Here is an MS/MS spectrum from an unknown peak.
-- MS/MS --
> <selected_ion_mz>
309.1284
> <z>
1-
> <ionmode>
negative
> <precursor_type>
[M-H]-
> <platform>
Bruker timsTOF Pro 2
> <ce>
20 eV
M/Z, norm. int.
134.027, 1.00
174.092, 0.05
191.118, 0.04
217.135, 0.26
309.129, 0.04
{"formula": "C15H22N2O3S", "groups": "sulfone; urea; benzene ring", "smiles": "Cc1ccc(C)c(C(C)NC(=O)N2CCS(=O)(=O)CC2)c1"}
